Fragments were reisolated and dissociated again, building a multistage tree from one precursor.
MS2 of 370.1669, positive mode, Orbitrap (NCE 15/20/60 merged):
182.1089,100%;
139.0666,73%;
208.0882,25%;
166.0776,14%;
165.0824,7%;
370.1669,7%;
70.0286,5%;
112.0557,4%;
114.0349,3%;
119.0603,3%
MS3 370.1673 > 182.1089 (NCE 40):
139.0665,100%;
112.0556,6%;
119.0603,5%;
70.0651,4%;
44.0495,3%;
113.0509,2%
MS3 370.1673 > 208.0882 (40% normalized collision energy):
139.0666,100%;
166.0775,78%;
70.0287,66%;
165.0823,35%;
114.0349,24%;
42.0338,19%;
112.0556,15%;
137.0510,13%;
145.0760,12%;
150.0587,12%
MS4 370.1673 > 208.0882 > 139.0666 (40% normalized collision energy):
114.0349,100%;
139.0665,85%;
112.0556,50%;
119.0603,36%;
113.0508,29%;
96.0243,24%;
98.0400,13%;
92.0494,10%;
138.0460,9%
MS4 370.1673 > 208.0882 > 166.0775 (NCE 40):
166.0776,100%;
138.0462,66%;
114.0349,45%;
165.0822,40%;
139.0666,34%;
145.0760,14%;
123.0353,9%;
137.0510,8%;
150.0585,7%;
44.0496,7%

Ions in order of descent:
C19H21FN5O2+ -(C10H8N2O2)-> C9H13FN3+
C19H21FN5O2+ -(C9H10N2O)-> C10H11FN3O+ -(C3H3NO)-> C7H8FN2+
C19H21FN5O2+ -(C9H10N2O)-> C10H11FN3O+ -(C2H2O)-> C8H9FN3+
- Anyone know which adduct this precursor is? [M+H]+
- Composition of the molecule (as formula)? C19H20FN5O2
- SMILES: O=C1NCCc2ccc(NC(=O)N3CCN(c4ncccc4F)CC3)cc21
